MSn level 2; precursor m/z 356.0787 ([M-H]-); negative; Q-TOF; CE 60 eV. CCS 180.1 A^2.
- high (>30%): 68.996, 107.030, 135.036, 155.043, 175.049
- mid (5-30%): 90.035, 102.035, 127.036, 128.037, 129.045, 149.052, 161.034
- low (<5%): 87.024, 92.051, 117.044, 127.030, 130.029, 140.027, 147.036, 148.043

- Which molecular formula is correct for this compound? C16H15ClF3N3O
- What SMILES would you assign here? Cc1ccc(Cl)cc1NC(=O)Cn1nc(C(F)(F)F)c2c1CCC2
